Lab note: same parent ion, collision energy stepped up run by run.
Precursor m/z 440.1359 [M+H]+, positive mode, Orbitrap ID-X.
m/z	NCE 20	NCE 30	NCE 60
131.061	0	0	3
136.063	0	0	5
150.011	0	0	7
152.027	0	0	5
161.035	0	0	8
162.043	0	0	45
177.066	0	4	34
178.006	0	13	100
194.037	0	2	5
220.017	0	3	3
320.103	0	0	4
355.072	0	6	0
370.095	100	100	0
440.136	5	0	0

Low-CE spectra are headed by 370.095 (C19H17ClN3O3+); high-CE spectra are headed by 178.006 (C9H5ClNO+).
Question: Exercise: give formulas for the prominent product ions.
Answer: 370.095 C19H17ClN3O3+, 178.006 C9H5ClNO+, 177.066 C9H9N2O2+
Question: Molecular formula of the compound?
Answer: C23H22ClN3O4
Question: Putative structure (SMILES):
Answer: Cc1onc(-c2ccccc2Cl)c1C(=O)Nc1ccc2c(c1)OCC(C)(C)C(=O)N2C
